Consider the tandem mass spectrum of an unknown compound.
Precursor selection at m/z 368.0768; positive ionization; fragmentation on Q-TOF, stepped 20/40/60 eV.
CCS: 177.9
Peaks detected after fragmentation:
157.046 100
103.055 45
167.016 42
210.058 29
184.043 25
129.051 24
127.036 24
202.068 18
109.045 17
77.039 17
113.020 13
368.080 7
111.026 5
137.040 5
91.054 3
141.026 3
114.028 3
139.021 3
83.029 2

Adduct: [M+H]+
Formula: C17H15F2NO4S
Smiles: CC(Oc1ccc(F)c(F)c1)C(=O)NC1CS(=O)(=O)c2ccccc21
